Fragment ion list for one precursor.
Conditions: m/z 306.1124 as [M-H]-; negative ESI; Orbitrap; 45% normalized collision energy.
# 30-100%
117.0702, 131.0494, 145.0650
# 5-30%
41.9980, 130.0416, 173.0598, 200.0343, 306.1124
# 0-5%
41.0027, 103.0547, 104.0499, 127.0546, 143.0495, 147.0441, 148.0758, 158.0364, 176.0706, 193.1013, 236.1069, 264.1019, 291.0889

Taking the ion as [M-H]-, the neutral mass is 306.1124 + 1.0073 = 307.1197 Da.
Even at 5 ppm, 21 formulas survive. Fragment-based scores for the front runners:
C9H15F2N7O3 -2.5 ppm, 97%
C19H17NO3 -3.8 ppm, 100%
C10H19FN5O3P -4.2 ppm, 100%
Result: C19H17NO3 (-3.8 ppm, RDBE 12). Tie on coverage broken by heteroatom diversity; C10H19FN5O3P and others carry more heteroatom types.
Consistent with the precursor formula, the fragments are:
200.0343 C11H6NO3-, loss of C8H10
145.0650 C10H9O-, loss of C9H7NO2
131.0494 C9H7O-, loss of C10H9NO2
130.0416 C9H6O-, loss of C10H10NO2
117.0702 C9H9-, loss of C10H7NO3
Structural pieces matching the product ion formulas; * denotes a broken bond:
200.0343 *C(=O)C1=C(O)C(=O)N(*)C1c1ccccc1
Compound: CC(=O)C1=C(O)C(=O)N(Cc2ccccc2)C1c1ccccc1; Formula: C19H17NO3
